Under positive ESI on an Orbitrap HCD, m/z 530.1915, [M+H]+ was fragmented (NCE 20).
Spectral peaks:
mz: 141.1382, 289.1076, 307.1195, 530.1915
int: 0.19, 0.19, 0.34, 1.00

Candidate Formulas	C22H30ClF2N7O2S (+0.7 ppm), C28H22F3N7O (+0.8 ppm), C21H37ClFN3O5S2 (-0.9 ppm), C22H39Cl2FN3O2PS (-3.7 ppm), C24H30ClF6NO3 (+4.5 ppm); 213 CHNOPSFCl formulas within 5 ppm
Formula	C28H22F3N7O
Precursor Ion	C28H23F3N7O+
Fragments	289.1076 C17H13N4O+
Class	Anilides
Groups	amide; aniline nitrogen; benzene ring; pyridine; imidazole; pyrimidine; trifluoromethyl
Smiles	Cc1cn(-c2cc(NC(=O)c3ccc(C)c(Nc4nccc(-c5cccnc5)n4)c3)cc(C(F)(F)F)c2)cn1
Name	Nilotinib
